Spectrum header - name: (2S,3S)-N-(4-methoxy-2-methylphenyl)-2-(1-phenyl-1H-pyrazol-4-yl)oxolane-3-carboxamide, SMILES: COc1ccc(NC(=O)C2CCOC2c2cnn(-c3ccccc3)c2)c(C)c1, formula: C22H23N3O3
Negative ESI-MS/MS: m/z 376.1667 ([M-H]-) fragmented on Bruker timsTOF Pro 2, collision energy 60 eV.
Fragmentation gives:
+++, 30-100%: m/z 120.0441 [C7H6NO-]; 148.0400 [C8H6NO2-]
++, 5-30%: m/z 92.0490 [C6H6N-]; 183.0925 [C12H11N2-]
CCS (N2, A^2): 207.5
